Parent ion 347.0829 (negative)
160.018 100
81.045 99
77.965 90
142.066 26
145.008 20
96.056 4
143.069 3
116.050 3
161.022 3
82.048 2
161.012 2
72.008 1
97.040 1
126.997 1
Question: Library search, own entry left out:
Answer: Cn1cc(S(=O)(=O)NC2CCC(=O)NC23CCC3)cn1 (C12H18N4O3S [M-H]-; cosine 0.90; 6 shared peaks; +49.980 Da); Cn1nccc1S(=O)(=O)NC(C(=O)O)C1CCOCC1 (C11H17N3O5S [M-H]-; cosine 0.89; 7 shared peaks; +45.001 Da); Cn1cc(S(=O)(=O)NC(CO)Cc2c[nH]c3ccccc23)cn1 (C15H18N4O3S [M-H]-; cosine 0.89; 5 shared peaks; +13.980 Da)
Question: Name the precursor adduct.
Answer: [M-H]-
Question: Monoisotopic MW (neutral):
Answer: 348.0892
Question: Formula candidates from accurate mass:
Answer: C17H17ClF4O (-0.7 ppm), C15H16N4O4S (+2.7 ppm), C13H13FN8OS (-4.4 ppm); 109 CHNOPSFCl formulas within 10 ppm
Question: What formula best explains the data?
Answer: C15H16N4O4S
Question: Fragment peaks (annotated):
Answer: 160.018 C4H6N3O2S-, 145.008 C4H5N2O2S-, 142.066 C10H8N-, 116.050 C8H6N-, 81.045 C4H5N2-, 77.965 NO2S-
Question: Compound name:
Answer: (2S)-3-(1H-indol-3-yl)-2-(1-methyl-1H-pyrazole-5-sulfonamido)propanoic acid
Question: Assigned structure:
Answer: Cn1nccc1S(=O)(=O)NC(Cc1c[nH]c2ccccc12)C(=O)O
Question: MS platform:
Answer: Bruker timsTOF Pro 2
Question: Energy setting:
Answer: 60 eV
Question: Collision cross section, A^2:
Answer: 173.9
